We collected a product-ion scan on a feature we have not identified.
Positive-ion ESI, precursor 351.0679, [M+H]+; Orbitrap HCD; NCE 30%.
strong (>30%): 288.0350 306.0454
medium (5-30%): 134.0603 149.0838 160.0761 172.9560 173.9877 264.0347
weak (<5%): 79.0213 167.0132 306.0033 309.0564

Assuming [M+H]+, what neutral mass results? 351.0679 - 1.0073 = 350.0606 Da.
With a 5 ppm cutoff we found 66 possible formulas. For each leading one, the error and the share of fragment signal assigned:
C14H15N4O3PS +1.1 ppm, 83%
C14H17Cl2FN2O3 +1.7 ppm, 85%
C13H17ClFN2O4P +2.2 ppm, 85%
C11H14N2O11 +2.5 ppm, 95%
C17H16Cl2N2O2 +5.0 ppm, 99%
Selected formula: C17H16Cl2N2O2 (error +5.0 ppm, RDBE 10).
Fragment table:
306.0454 C16H14Cl2NO+, loss of formamide (or NH3 + CO) (CH3NO)
288.0350 C16H12Cl2N+, loss of CH5NO2
264.0347 C14H12Cl2N+, loss of C3H5NO2
173.9877 C7H6Cl2N+, loss of C10H11NO2
160.0761 C10H10NO+, loss of C7H7Cl2NO
134.0603 C8H8NO+, loss of C9H9Cl2NO
The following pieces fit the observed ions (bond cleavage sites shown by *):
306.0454 *C(Nc1cc(C)ccc1C(C)=O)c1c(Cl)cccc1Cl
264.0347 *c1ccc(C)cc1NC(*)c1c(Cl)cccc1Cl
173.9877 *NC(*)c1c(Cl)cccc1Cl
160.0761 *C(*)Nc1cc(C)ccc1C(C)=O
This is loviride (C17H16Cl2N2O2): CC(=O)c1ccc(C)cc1NC(C(N)=O)c1c(Cl)cccc1Cl
Into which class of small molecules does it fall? Organic oxygen compounds > Organooxygen compounds > Carbonyl compounds
